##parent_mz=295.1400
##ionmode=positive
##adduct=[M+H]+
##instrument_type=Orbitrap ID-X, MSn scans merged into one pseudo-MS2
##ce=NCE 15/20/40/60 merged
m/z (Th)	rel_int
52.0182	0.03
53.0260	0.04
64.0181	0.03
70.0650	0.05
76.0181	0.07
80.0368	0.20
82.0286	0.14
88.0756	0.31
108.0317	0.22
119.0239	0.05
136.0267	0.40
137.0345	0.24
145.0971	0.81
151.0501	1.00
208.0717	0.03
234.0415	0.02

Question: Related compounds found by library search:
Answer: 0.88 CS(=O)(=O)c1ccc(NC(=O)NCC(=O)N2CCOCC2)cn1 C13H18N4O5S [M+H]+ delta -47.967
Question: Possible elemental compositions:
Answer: C13H18N4O4 (-0.3 ppm), C13H24ClFN2S (-1.9 ppm), C10H19FN4O5 (-4.2 ppm), C14H19FN4S (+4.3 ppm), C14H14N8 (-4.8 ppm); 11 CHNOPSFCl formulas within 5 ppm
Question: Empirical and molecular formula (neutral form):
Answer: C13H18N4O4
Question: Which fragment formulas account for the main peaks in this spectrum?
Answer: 151.0501 C7H7N2O2+, 145.0971 C6H13N2O2+, 137.0345 C6H5N2O2+, 136.0267 C6H4N2O2+, 108.0317 C5H4N2O+, 88.0756 C4H10NO+, 82.0286 C4H4NO+, 80.0368 C4H4N2+
Question: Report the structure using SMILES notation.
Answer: COc1ccc(NC(=O)NCC(=O)N2CCOCC2)cn1
